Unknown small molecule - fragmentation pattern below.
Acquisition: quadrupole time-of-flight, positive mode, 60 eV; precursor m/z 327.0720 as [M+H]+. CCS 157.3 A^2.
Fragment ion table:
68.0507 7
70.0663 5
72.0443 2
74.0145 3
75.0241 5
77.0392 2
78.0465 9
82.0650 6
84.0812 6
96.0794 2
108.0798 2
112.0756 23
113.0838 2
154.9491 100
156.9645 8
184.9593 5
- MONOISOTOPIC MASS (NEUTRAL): 326.0630
- Elemental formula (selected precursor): C14H20BrN2O2+
- Label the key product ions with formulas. 154.9491 C6H4Br+; 112.0756 C6H10NO+; 78.0465 C6H6+
- Deduce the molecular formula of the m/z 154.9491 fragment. C6H4Br+
- Neutral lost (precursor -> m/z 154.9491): C8H16N2O2
- Indicative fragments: 77.0392 = phenyl; 70.0663 = pyrrolinium (proline/pyrrolidine immonium)
- What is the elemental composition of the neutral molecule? C14H19BrN2O2
- Sum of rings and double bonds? 6
- Substructure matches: amide, secondary amine, benzene ring, pyrrolidine, aryl bromide
- Top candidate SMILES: CNCC1CCN(C(=O)COc2cccc(Br)c2)C1
